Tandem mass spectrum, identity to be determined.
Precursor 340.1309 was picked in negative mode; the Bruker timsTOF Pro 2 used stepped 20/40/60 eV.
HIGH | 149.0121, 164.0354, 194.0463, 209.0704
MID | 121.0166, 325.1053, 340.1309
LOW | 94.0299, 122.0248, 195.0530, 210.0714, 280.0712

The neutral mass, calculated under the [M-H]- assumption, is 340.1309 + 1.0073 = 341.1382 Da.
Tolerance 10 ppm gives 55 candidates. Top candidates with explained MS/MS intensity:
C11H19N9O2S -0.2 ppm, 99%
C18H19N3O4 +1.8 ppm, 99%
C16H24NO5P -3.0 ppm, 99%
C17H24ClNO4 -3.5 ppm, 99%
Equal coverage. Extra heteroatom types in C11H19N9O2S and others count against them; C18H19N3O4 stands (+1.8 ppm, RDBE 11).
Peak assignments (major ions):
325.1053 C17H15N3O4-, loss of a methyl radical (CH3)
209.0704 C13H9N2O-, loss of C5H9NO3
194.0463 C9H8NO4-, loss of C9H10N2
164.0354 C8H6NO3-, loss of C10H12N2O
The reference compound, COCC(=O)Nc1ccc(OC)c(OCc2cn3ccccc3n2)c1, has the formula C18H19N3O4.
